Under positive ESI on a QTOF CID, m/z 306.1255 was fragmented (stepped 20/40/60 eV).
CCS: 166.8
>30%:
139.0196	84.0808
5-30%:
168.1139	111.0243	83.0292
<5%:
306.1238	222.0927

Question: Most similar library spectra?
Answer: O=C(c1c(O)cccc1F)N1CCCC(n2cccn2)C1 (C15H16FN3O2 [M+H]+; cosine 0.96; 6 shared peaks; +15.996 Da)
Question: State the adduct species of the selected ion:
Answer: [M+H]+
Question: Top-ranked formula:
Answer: C15H16FN3O3
Question: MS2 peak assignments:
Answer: 139.0196 C7H4FO2+, 111.0243 C6H4FO+, 84.0808 C5H10N+, 83.0292 C5H4F+
Question: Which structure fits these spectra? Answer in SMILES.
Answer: c1(F)ccc(O)c(C(=O)N2CCCCC2c2nc(C)no2)c1
